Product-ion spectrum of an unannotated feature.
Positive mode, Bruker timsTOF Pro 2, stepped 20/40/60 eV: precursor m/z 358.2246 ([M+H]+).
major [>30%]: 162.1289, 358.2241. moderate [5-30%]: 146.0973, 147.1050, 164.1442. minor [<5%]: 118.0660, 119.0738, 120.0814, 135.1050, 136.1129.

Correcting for [M+H]+, the parent compound comes out at 358.2246 - 1.0073 = 357.2173 Da.
Of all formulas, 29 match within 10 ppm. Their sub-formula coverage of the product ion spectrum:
C19H27N5O2 +2.4 ppm, 100%
C14H28ClN9 +4.8 ppm, 100%
C24H27N3 -8.9 ppm, 100%
Candidates C19H27N5O2 and C24H27N3 share identical fragment coverage; final call C19H27N5O2 (+2.4 ppm, RDBE 9).
Sub-formulas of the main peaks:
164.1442 C11H18N+, loss of C8H10N4O2
162.1289 C11H16N+, loss of C8H12N4O2
147.1050 C10H13N+, loss of C9H15N4O2
146.0973 C10H12N+, loss of C9H16N4O2
Pieces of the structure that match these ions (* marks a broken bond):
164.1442 *Cc1ccc(C(C)C)nc1CC
162.1289 *Cc1ccc(C(C)C)nc1CC
147.1050 *c1ccc(C(C)C)nc1CC
146.0973 *c1ccc(C(C)C)nc1CC
Formula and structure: C19H27N5O2; CCc1nc(C(C)C)ccc1CN1CC2COCC2(c2nnc(N)o2)C1
